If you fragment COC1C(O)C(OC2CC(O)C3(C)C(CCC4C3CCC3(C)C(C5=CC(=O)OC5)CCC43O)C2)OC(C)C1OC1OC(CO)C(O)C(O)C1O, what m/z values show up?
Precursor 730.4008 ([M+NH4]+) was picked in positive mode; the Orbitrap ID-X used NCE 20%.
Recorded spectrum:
85.028	4
85.064	4
87.044	11
99.044	2
111.044	3
115.075	2
129.054	6
143.070	21
161.081	19
175.149	5
273.097	3
337.217	11
355.227	100
373.238	79
391.249	19
